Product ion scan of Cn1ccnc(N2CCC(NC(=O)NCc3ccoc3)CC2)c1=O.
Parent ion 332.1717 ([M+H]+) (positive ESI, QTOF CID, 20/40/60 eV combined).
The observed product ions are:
[235.120:999] = C11H15N4O2+
[192.114:277] = C10H14N3O+
[164.082:197] = C8H10N3O+
[138.067:504] = C6H8N3O+
[111.055:99] = C5H7N2O+
[81.033:81] = C5H5O+
CCS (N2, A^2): 176.7
